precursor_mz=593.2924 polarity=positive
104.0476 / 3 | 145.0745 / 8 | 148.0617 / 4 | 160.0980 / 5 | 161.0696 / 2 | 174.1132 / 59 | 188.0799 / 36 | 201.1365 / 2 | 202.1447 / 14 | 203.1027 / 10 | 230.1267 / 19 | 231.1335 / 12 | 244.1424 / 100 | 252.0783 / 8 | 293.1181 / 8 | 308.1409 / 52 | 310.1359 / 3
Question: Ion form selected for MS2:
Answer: [2M+Na]+
Question: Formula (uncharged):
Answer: C13H23N3O2S
Question: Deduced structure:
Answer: Cc1cc(C(=O)NC(C)CS(C)=O)nn1C(C)(C)C
Question: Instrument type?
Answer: Bruker timsTOF Pro 2
Question: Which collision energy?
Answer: 60 eV
Question: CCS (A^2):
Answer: 256.1
